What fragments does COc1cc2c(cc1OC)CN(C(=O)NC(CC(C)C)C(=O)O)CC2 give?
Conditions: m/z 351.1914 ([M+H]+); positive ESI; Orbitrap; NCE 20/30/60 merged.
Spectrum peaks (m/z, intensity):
220.0967 100 C12H14NO3+
86.0963 19 C5H12N+
189.0786 16 C11H11NO2+
205.0735 15 C11H11NO3+
176.0709 13 C10H10NO2+
190.0501 10 C10H8NO3+
204.0659 8 C11H10NO3+
187.0631 7 C11H9NO2+
305.1861 6 C17H25N2O3+
174.0554 6 C10H8NO2+
146.0602 4 C9H8NO+
160.0758 4 C10H10NO+
162.0551 4 C9H8NO2+
159.0681 4 C10H9NO+
351.1913 4 C18H27N2O5+
188.0708 4 C11H10NO2+
146.0729 3 C10H10O+
161.0836 2 C10H11NO+
